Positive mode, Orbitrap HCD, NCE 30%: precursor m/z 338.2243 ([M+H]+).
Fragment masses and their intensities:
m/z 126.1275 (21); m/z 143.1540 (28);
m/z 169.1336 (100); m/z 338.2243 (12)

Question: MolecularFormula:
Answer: C18H28FN3O2
Question: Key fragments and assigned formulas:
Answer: 169.1336 C9H17N2O+; 143.1540 C8H19N2+; 126.1275 C8H16N+
Question: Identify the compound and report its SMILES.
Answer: CCN1CCCCC1CNC(=O)NCC(CO)c1ccc(F)cc1
